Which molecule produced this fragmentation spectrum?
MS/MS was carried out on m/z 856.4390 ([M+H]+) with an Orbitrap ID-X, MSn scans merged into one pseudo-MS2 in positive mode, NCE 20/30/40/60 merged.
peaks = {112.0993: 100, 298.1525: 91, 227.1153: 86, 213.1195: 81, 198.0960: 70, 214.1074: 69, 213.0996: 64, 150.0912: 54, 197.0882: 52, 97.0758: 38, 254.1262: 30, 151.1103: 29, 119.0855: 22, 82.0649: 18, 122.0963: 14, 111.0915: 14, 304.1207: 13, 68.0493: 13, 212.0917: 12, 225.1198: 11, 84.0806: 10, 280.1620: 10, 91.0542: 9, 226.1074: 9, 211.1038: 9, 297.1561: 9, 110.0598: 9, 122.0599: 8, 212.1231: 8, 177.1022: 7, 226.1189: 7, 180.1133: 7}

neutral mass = 855.4316
precursor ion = C46H53BF2N11O3+
fragments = 227.1153 C13H13BFN2+, 213.0996 C12H11BFN2+, 84.0806 C5H10N+
diagnostic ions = 84.0806 = tetrahydropyridinium (piperidine type)
formula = C46H52BF2N11O3
rdbe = 26
groups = amide; tertiary amine; benzene ring; piperidine; piperazine; pyrazole; pyrimidine
smiles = Cc1cc(C)n2c1C=C1C=CC(CCC(=O)NCCN3CCN(CC=CC(=O)N4CCCC(n5nc(-c6ccc(Oc7ccccc7)cc6)c6c(N)ncnc65)C4)CC3)=[N+]1[B-]2(F)F
